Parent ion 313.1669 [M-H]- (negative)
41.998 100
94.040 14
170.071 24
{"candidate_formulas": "C13H27FO7 (+0.3 ppm), C17H22N4O2 (-0.3 ppm), C14H26ClF3N2 (+1.6 ppm), C9H26N6O4S (+1.8 ppm), C12H25F3N4S (-3.3 ppm); 16 CHNOPSFCl formulas within 5 ppm", "formula": "C17H22N4O2", "fragments": "41.998 CNO-", "diagnostic_ions": "41.998 = cyanate", "groups": "amide; alcohol; aniline nitrogen; benzene ring; pyrimidine", "smiles": "CCC(C)C(CO)NC(=O)c1cccc(Nc2ncccn2)c1", "instrument": "Orbitrap ID-X", "collision_energy": "60% (normalized)"}
